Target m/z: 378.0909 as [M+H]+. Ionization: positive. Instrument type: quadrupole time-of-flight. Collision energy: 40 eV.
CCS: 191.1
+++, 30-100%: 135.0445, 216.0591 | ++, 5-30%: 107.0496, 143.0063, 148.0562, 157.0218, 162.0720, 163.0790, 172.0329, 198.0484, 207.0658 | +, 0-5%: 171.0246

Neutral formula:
C19H17ClFNO4
In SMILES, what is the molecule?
c1(CC(=O)N2CCOC(c3ccc(F)cc3Cl)C2)ccc(C(=O)O)cc1
